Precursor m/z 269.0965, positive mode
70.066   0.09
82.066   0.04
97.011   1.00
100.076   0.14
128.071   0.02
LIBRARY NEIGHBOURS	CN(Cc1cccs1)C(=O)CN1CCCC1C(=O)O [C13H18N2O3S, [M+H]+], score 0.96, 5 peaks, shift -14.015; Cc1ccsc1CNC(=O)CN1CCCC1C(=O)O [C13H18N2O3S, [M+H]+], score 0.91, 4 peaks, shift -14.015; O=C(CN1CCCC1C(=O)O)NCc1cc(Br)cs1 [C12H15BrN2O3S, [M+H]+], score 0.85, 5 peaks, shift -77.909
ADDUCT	[M+H]+
CANDIDATE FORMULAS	C12H14ClFN4 (+0.5 ppm), C12H16N2O3S (+4.0 ppm), C13H9FN6 (+7.3 ppm); 28 CHNOPSFCl formulas within 10 ppm
FORMULA	C12H16N2O3S
FRAGMENTS	100.076 C5H10NO+; 97.011 C5H5S+; 70.066 C4H8N+
DIAGNOSTIC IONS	70.066 = pyrrolinium (proline/pyrrolidine immonium)
SMILES	C1CCN(CC(=O)NCc2cccs2)C1C(=O)O
INSTRUMENT	Bruker timsTOF Pro 2
COLLISION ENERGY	60 eV
